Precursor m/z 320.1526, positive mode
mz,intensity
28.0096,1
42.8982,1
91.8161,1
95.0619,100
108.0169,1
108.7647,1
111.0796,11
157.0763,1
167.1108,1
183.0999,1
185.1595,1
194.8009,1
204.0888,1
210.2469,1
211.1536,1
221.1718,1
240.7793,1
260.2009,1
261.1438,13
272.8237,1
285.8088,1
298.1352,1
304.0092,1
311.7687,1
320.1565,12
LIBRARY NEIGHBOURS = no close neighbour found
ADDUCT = [M+H]+
CANDIDATE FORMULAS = C17H22ClN3O (+0.6 ppm), C7H20ClF2N9O (+1.8 ppm), C11H23F2NO7 (+3.3 ppm); 35 CHNOPSFCl formulas within 10 ppm
FORMULA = C17H22ClN3O
FRAGMENTS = 111.0796 C7H11O+; 95.0619 C5H7N2+
SMILES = c1cc(C2(CNCc3cncn3C)CCOCC2)ccc1Cl
INSTRUMENT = Bruker timsTOF Pro 2
COLLISION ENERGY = stepped 20/40/60 eV
CCS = 261.6
